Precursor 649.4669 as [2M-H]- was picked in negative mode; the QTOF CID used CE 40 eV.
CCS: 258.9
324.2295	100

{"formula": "C17H31N3O3", "fragments": "324.2295 C17H30N3O3-"}
